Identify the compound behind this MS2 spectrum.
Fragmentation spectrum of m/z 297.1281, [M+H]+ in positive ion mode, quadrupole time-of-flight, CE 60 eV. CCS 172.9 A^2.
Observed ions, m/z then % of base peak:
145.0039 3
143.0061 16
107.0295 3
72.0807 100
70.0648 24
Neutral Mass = 296.1204
Precursor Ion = C14H19ClFN4+
Formula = C14H18ClFN4
Groups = tertiary amine; aniline nitrogen; benzene ring; pyrazole; aryl fluoride; aryl chloride
Smiles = n1(CCN(C)C)cc(NCc2ccc(Cl)cc2F)cn1
